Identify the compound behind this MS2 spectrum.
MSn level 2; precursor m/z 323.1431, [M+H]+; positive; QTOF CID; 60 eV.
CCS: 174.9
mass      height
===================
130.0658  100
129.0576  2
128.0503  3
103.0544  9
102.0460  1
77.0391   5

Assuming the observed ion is [M+H]+, M is 323.1431 - 1.0073 = 322.1358 Da.
Of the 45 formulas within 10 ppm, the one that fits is C16H22N2O3S (+2.2 ppm, RDBE 7).
Diagnostic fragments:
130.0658 C9H8N+, loss of C7H15NO3S; indolylmethyl (quinolinium)
77.0391 C6H5+, loss of C10H18N2O3S; phenyl
All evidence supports C16H22N2O3S with the connectivity CC(C)(C)S(=O)(=O)CCNC(=O)Cc1c[nH]c2ccccc12.
